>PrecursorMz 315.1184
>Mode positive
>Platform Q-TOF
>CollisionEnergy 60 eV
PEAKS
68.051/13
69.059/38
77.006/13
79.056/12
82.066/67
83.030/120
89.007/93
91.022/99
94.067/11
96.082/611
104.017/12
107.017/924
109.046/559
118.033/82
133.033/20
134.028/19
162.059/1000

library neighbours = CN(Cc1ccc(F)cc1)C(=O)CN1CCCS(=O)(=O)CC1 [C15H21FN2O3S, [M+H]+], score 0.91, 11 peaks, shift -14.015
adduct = [M+H]+
candidate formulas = C8H19ClN6O5 (+1.8 ppm), C14H19FN2O3S (+3.4 ppm), C11H24Cl2N4S (+4.0 ppm), C10H19FN2O8 (-4.5 ppm), C9H17F3N6OS (-8.1 ppm); 53 CHNOPSFCl formulas within 10 ppm
formula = C14H19FN2O3S
fragments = 162.059 C6H12NO2S+, 109.046 C7H6F+, 107.017 C3H7O2S+, 96.082 C6H10N+, 91.022 C3H7OS+
diagnostic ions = 109.046 = fluorobenzyl
rdbe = 6
smiles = O=C(CN1CCCS(=O)(=O)CC1)NCc1ccccc1F
